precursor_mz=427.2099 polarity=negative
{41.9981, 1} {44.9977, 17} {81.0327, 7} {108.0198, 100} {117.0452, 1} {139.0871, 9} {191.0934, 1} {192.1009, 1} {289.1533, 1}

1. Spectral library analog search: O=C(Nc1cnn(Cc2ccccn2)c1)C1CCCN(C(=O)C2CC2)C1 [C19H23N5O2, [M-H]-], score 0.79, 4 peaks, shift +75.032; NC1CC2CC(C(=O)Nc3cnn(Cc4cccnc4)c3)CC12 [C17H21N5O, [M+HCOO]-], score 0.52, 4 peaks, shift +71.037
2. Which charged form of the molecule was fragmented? [M+HCOO]-
3. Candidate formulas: C20H26N6O2 (-0.1 ppm), C12H27F5N6O2 (+0.3 ppm), C16H31FN2O7 (+0.4 ppm), C20H34N2OS2 (+1.2 ppm), C19H30N2O6 (+3.4 ppm); 28 CHNOPSFCl formulas within 5 ppm
4. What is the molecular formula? C20H26N6O2
5. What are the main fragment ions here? 139.0871 C7H11N2O-, 108.0198 C4H2N3O-, 81.0327 C3H3N3-
6. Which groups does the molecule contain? amide, urea, pyridine, piperidine, pyrrolidine, pyrazole
7. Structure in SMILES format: O=C(Nc1cnn(Cc2ccncc2)c1)C1CCCN(C(=O)N2CCCC2)C1
8. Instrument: Orbitrap ID-X
9. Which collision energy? 60% (normalized)
